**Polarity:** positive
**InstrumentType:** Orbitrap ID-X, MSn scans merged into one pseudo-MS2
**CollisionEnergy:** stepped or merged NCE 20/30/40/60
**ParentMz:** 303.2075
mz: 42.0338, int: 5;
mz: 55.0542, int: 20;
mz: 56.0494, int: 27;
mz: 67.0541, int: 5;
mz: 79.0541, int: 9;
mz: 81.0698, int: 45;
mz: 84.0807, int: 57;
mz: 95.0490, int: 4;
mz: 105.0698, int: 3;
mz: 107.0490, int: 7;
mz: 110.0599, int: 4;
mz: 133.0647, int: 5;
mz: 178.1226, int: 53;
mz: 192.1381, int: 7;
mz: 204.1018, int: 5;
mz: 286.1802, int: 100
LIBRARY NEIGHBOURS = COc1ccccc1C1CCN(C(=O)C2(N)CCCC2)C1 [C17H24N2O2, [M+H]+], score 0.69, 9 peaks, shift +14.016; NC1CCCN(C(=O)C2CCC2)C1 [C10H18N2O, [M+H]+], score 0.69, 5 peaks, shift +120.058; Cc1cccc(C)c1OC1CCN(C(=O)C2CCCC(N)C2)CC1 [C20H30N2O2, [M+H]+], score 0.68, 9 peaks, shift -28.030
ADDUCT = [M+H]+
FORMULA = C18H26N2O2
FRAGMENTS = 286.1802 C18H24NO2+, 178.1226 C11H16NO+, 107.0490 C7H7O+, 84.0807 C5H10N+, 81.0698 C6H9+, 79.0541 C6H7+, 56.0494 C3H6N+, 55.0542 C4H7+
SMILES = NC1CCC(C(=O)N2CCC(Oc3ccccc3)CC2)CC1
